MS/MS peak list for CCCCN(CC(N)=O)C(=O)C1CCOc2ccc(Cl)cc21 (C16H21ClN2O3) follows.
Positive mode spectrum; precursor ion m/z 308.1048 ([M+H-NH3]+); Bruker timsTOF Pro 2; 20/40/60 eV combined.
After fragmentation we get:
m/z (Th)	308.1054	280.1107	167.0266	139.0317	132.0576	131.0499	103.0549	86.0967	77.0388
RA	12	12	100	50	33	15	70	97	16
